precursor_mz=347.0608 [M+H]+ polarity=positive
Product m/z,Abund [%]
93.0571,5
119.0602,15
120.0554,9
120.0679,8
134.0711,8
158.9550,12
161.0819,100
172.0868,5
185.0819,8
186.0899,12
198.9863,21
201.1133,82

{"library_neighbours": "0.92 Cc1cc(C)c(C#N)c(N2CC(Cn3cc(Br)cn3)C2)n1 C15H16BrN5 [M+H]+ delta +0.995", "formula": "C14H15BrN6", "fragments": "201.1133 C11H13N4+, 198.9863 C7H8BrN2+, 186.0899 C10H10N4+, 185.0819 C10H9N4+, 161.0819 C8H9N4+, 158.9550 C4H4BrN2+, 120.0554 C6H6N3+, 119.0602 C7H7N2+", "smiles": "Cn1c(N2CC(Cn3cc(Br)cn3)C2)nc2cccnc21", "instrument": "Orbitrap ID-X", "collision_energy": "NCE 60"}
